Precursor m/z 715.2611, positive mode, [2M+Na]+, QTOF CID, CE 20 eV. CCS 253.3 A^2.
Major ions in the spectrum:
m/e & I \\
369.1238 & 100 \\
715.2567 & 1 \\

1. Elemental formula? C18H22N2O3S
2. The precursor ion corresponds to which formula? C36H44N4NaO6S2+
3. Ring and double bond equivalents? 9
